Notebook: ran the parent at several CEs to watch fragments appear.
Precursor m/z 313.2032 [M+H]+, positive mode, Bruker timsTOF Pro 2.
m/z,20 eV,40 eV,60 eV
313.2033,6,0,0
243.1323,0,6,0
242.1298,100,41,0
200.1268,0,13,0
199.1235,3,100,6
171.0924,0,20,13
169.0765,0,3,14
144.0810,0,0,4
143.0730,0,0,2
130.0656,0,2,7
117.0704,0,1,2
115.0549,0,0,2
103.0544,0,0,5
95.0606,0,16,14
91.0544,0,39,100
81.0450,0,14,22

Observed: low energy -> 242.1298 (C14H16N3O+) base peak; high energy -> 91.0544 (C7H7+) base peak.
Peak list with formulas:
242.1298 C14H16N3O+, 199.1235 C13H15N2+, 95.0606 C5H7N2+, 91.0544 C7H7+, 81.0450 C4H5N2+
Top-ranked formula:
C18H24N4O
Putative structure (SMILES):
O=C(NCc1nccn1CCCc1ccccc1)N1CCCC1
